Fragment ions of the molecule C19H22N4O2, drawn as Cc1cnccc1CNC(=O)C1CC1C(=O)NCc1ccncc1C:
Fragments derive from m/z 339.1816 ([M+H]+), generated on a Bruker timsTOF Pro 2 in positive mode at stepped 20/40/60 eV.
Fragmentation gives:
major (> 30 %): 339.1825 [C19H23N4O2+] 106.0657 [C7H8N+]
moderate (5–30 %): 123.0915 [C7H11N2+] 94.0657 [C6H8N+] 121.0764 [C7H9N2+] 77.0393 [C6H5+] 217.0970 [C12H13N2O2+] 79.0545
minor (≤ 5 %): 122.0840 [C7H10N2+] 189.1018 [C11H13N2O+] 80.0488 [C5H6N+] 144.0815
Ion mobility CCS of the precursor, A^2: 176.5
